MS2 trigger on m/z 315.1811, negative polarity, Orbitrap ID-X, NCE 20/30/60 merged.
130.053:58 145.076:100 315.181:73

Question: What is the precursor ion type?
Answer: [M-H]-
Question: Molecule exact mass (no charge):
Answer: 316.1899
Question: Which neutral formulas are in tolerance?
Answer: C10H21FN10O (0.0 ppm), C16H28O6 (-0.7 ppm), C15H23F3N4 (+2.8 ppm), C17H24N4O2 (-4.9 ppm); 11 CHNOPSFCl formulas within 5 ppm
Question: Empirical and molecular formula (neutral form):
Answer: C17H24N4O2
Question: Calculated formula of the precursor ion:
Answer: C17H23N4O2-
Question: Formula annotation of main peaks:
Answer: 145.076 C9H9N2-, 130.053 C8H6N2-
Question: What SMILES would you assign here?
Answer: c1ccc2nc(C)n(CC(=O)NCCCN3CCOCC3)c2c1
